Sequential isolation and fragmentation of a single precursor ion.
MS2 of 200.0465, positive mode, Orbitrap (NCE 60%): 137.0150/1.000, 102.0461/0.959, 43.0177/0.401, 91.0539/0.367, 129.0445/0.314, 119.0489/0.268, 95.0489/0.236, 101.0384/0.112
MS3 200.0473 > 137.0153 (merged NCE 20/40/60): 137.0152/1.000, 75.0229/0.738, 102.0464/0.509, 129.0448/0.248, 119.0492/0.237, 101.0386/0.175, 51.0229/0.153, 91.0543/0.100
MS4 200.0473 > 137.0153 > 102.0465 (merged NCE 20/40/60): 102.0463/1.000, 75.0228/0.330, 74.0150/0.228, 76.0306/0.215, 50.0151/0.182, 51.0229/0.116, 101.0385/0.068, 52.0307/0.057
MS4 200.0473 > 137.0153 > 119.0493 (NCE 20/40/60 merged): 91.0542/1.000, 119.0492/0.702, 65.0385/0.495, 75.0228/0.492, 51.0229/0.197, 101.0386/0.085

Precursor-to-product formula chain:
C9H11ClNO2+ -(CH5NO2)-> C8H6Cl+ -(Cl)-> C8H6+
{"adduct": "[M+H]+", "formula": "C9H10ClNO2", "class": "Organic acids and derivatives > Carboxylic acids and derivatives", "smiles": "CC(N)(C(=O)O)c1ccccc1Cl"}
